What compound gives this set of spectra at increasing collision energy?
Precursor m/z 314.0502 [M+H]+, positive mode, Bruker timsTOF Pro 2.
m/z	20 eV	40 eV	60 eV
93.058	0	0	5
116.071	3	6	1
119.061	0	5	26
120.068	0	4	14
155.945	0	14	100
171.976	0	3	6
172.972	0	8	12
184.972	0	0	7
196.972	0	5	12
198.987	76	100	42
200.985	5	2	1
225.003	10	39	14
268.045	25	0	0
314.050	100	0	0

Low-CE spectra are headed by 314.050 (C12H17BrN3O2+); high-CE spectra are headed by 155.945 (C5H3BrN+).
Which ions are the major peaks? 268.045 C11H15BrN3+; 225.003 C9H10BrN2+; 198.987 C7H8BrN2+; 196.972 C7H6BrN2+; 172.972 C5H6BrN2+; 155.945 C5H3BrN+; 120.068 C7H8N2+; 119.061 C7H7N2+. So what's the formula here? C12H16BrN3O2. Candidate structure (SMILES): CC(C(=O)O)N1CCN(c2ccc(Br)cn2)CC1. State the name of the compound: 2-[4-(5-bromopyridin-2-yl)piperazin-1-yl]propanoic acid.
